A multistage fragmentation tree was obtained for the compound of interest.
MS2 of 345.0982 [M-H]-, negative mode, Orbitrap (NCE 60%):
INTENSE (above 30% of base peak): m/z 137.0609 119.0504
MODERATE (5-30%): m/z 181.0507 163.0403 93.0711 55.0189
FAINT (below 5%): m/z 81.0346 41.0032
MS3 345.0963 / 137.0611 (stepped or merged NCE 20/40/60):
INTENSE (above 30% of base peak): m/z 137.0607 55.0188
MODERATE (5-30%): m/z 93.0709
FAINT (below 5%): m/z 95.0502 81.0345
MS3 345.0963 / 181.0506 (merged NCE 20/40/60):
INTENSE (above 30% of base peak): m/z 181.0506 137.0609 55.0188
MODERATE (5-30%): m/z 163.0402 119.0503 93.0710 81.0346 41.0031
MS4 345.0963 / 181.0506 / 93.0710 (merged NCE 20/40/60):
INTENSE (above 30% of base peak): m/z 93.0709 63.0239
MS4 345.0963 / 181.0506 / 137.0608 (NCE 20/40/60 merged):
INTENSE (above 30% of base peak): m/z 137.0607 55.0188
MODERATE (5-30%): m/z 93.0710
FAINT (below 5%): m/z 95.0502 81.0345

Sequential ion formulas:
C18H17O7-, minus C10H8O5 gives C8H9O2-
C18H17O7-, minus C9H8O3 gives C9H9O4-, minus C2O4 gives C7H9-
C18H17O7-, minus C9H8O3 gives C9H9O4-, minus CO2 gives C8H9O2-
{"formula": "C18H18O7", "smiles": "C(=O)(O)c1cc(C)c(OC(=O)c2cc(C)c(O)c(C)c2O)c(C)c1O"}
